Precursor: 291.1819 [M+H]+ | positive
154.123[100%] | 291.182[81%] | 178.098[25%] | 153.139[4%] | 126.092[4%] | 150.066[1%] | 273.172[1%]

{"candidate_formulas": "C15H22N4O2 (+1.2 ppm), C12H23FN4O3 (-2.7 ppm), C13H27N2O3P (-4.5 ppm), C14H27ClN2O2 (-5.1 ppm), C8H19FN10O (+6.5 ppm); 11 CHNOPSFCl formulas within 10 ppm", "formula": "C15H22N4O2", "precursor_ion": "C15H23N4O2+", "fragments": "178.098 C9H12N3O+, 154.123 C9H16NO+, 153.139 C9H17N2+, 126.092 C7H12NO+", "rdbe": "7", "groups": "amide; lactam", "smiles": "Cc1cnc(C(=O)NCCCN2CCCCCC2=O)cn1", "instrument": "Bruker timsTOF Pro 2", "collision_energy": "20 eV", "ccs": "169.6"}
